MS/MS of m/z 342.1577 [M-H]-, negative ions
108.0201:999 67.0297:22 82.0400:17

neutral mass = 343.1644
candidate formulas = C17H21N5O3 (+1.6 ppm), C17H29NO2S2 (+2.9 ppm), C14H31ClNO4P (-8.6 ppm); 42 CHNOPSFCl formulas within 10 ppm
formula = C17H21N5O3
smiles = COc1ccccc1CN(CCO)C(=O)Nc1ccn(CCC#N)n1
instrument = Bruker timsTOF Pro 2
collision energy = 60 eV
ccs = 191.3
